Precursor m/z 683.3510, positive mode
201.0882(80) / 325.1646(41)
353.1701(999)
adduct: [2M+Na]+
neutral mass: 330.1804
formula: C16H22N6O2
smiles: Cn1cc(N2CCCC(n3cc(CC(O)C4CC4)nn3)C2=O)cn1
instrument: Bruker timsTOF Pro 2
collision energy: 20/40/60 eV combined
ccs: 247.5
